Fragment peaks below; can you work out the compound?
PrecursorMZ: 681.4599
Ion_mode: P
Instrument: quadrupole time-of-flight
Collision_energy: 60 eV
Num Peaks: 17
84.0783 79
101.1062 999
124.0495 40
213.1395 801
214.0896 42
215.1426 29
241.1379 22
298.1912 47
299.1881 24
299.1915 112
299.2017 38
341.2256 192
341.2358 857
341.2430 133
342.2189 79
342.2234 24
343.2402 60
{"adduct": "[2M+H]+", "neutral_mass": "340.2263", "precursor_ion": "C40H57N8O2+", "fragments": "341.2358 C20H29N4O+; 298.1912 C18H24N3O+; 213.1395 C14H17N2+; 101.1062 C5H13N2+", "formula": "C20H28N4O", "rdbe": "9", "groups": "amide, tertiary amine, aniline nitrogen, nitrile, benzene ring, piperazine", "smiles": "C1C(C#N)CCCC1Nc1ccc(CC(=O)N2CCN(C)CC2)cc1", "name": "3-({4-[2-(4-methylpiperazin-1-yl)-2-oxoethyl]phenyl}amino)cyclohexane-1-carbonitrile"}
